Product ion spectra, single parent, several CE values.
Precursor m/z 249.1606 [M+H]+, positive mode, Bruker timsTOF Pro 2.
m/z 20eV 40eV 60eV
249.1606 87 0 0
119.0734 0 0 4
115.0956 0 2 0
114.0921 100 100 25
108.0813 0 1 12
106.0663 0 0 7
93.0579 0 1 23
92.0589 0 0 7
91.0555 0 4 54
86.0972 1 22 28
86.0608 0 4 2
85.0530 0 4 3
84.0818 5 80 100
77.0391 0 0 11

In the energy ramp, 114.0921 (C6H12NO+) starts as the base peak and 84.0818 (C5H10N+) ends as it.
{"fragments": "114.0921 C6H12NO+, 108.0813 C7H10N+, 93.0579 C6H7N+, 91.0555 C7H7+, 86.0972 C5H12N+, 84.0818 C5H10N+, 77.0391 C6H5+", "formula": "C14H20N2O2", "smiles": "CCN1CCOC(C(=O)Nc2cccc(C)c2)C1", "name": "4-ethyl-N-(3-methylphenyl)morpholine-2-carboxamide"}
